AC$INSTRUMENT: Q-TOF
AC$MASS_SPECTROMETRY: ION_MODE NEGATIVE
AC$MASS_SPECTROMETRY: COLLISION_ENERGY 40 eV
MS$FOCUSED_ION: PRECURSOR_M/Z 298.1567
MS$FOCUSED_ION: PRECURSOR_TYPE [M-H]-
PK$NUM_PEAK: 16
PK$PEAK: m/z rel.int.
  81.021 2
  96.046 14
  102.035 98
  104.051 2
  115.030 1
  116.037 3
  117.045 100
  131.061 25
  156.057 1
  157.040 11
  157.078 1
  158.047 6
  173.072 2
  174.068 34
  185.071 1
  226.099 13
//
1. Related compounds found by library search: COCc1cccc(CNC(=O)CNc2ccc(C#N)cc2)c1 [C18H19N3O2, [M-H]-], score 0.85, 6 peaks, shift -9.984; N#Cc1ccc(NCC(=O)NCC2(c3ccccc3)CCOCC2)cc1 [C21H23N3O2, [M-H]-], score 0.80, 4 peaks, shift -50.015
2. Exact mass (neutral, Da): 299.1634
3. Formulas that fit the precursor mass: C12H24F3N3S (-1.1 ppm), C8H23FN7O2P (+1.6 ppm), C17H21N3O2 (+2.0 ppm), C10H26FN5S2 (+8.7 ppm), C14H25N3O2S (-9.3 ppm); 22 CHNOPSFCl formulas within 10 ppm
4. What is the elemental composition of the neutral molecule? C17H21N3O2
5. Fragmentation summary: 174.068 C9H8N3O-, 117.045 C7H5N2-, 102.035 C7H4N-
6. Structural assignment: C=CCC1(NC(=O)CNc2ccc(C#N)cc2)CCOCC1
